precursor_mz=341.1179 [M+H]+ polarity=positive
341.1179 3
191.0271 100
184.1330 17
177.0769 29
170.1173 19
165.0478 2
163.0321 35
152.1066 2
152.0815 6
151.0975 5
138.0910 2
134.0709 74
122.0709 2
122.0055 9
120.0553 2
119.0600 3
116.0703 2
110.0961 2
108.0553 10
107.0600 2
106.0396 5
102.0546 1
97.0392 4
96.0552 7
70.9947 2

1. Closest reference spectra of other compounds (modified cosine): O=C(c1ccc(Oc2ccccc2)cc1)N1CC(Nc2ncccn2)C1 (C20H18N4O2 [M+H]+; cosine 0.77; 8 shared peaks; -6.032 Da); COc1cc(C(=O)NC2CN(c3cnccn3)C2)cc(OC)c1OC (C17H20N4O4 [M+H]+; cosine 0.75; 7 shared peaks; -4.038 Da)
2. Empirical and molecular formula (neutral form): C16H16N6OS
3. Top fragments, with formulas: 191.0271 C9H7N2OS+; 177.0769 C8H9N4O+; 163.0321 C8H7N2S+; 151.0975 C7H11N4+; 134.0709 C7H8N3+; 108.0553 C5H6N3+; 106.0396 C5H4N3+; 96.0552 C4H6N3+
4. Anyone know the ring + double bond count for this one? 12
5. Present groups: amide; thiazole; pyrimidine
6. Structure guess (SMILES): Cc1nc(-n2cccc2)sc1C(=O)N1CC(Nc2ncccn2)C1
7. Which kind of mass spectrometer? Orbitrap ID-X
8. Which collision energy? NCE 45%
